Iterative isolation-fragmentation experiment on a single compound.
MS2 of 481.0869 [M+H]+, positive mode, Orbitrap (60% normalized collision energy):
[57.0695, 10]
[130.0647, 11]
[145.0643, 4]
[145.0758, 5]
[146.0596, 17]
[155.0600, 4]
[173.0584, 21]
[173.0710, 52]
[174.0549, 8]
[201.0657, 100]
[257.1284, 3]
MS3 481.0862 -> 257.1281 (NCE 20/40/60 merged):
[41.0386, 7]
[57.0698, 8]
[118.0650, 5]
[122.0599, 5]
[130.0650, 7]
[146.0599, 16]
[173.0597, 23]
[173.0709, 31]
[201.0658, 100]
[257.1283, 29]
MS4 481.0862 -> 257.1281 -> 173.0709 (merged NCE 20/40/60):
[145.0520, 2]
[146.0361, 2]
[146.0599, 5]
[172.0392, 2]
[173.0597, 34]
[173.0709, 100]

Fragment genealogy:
C23H22BrN4O3+ -(C8H5BrN2O)-> C15H17N2O2+ -(C5H8O)-> C10H9N2O+
Elemental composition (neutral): C23H21BrN4O3
Identify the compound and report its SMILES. C(CC)COc1ccc(-c2ccc(=O)n(Cc3nc(-c4ccccc4Br)no3)n2)cc1
Name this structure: 2-{[3-(2-BROMOPHENYL)-1,2,4-OXADIAZOL-5-YL]METHYL}-6-(4-BUTOXYPHENYL)-2,3-DIHYDROPYRIDAZIN-3-ONE
